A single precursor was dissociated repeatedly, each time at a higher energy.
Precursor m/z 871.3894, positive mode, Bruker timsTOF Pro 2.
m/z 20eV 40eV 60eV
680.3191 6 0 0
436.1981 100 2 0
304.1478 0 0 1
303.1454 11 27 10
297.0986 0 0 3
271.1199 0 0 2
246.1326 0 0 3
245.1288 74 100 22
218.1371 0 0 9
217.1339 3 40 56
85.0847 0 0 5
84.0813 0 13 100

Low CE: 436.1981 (C23H26N5O4+) most intense. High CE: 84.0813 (C5H10N+) most intense.
Note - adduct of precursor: [2M+H]+
Identify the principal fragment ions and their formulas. 436.1981 C23H26N5O4+; 303.1454 C15H19N4O3+; 245.1288 C14H17N2O2+; 217.1339 C13H17N2O+; 84.0813 C5H10N+
State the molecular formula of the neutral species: C23H25N5O4
Structure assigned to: methyl 5-{1-[(benzylcarbamoyl)amino]cyclopentaneamido}-1H-indazole-3-carboxylate
Tentative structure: COC(=O)c1n[nH]c2ccc(NC(=O)C3(NC(=O)NCc4ccccc4)CCCC3)cc12
